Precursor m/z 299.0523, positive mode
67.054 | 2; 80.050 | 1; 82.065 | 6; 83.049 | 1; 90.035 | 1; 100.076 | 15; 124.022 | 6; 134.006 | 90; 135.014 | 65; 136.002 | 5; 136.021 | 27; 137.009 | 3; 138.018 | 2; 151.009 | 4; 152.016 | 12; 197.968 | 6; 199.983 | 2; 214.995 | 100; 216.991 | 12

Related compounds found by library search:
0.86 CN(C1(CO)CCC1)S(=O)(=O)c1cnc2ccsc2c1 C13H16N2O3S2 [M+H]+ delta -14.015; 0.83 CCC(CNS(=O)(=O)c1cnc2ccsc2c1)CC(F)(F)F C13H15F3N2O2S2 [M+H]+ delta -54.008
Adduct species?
[M+H]+
Which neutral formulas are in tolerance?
C10H14ClF2N2O2P (+0.3 ppm), C12H14N2O3S2 (+1.5 ppm), C10H11FN6S2 (-6.8 ppm), C15H8ClFN4 (+9.6 ppm); 66 CHNOPSFCl formulas within 10 ppm
Molecular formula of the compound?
C12H14N2O3S2
Which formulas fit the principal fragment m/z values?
214.995 C7H7N2O2S2+; 136.021 C7H6NS+; 135.014 C7H5NS+; 134.006 C7H4NS+; 100.076 C5H10NO+
Proposed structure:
O=S(=O)(NC1CCCC1O)c1cnc2ccsc2c1
Instrument:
Bruker timsTOF Pro 2
Which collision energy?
40 eV
CCS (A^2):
165.7
